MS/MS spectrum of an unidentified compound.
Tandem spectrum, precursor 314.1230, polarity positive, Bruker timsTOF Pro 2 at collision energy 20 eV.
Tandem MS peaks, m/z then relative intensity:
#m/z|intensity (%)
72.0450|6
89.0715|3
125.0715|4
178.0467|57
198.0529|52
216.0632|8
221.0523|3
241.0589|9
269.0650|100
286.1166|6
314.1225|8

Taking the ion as [M+H]+, the neutral mass is 314.1230 - 1.0073 = 313.1157 Da.
Mass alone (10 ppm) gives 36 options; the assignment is C13H14F3N5O, error +2.2 ppm, RDBE 8.
The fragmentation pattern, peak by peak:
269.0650 C11H8F3N4O+, loss of dimethylamine or ethylamine (C2H7N)
72.0450 C3H6NO+, loss of C10H9F3N4
Possible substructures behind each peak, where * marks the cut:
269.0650 *C(=O)NCc1cn(-c2ccccc2C(F)(F)F)nn1
72.0450 *C(=O)N(C)C
Note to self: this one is CN(C)C(=O)NCc1cn(-c2ccccc2C(F)(F)F)nn1, C13H14F3N5O.
